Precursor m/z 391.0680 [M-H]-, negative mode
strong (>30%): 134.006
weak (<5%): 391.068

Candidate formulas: C22H17ClN2OS (+0.7 ppm), C16H18F2O7S (+2.9 ppm), C20H16N4OS2 (-3.3 ppm); 99 CHNOPSFCl formulas within 5 ppm. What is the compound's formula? C20H16N4OS2. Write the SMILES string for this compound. Cc1ccccc1-n1nc2c(c1NC(=O)c1nc3ccccc3s1)CSC2. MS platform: Orbitrap ID-X. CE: 30% (normalized).
